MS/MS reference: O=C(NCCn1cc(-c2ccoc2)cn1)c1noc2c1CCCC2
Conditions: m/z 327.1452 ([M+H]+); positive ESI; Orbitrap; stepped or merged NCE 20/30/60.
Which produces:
strong (>30%): 193.0970 327.1449
medium (5-30%): 45.0334 55.0177 122.0598 149.0707 168.0654
weak (<5%): 94.0649
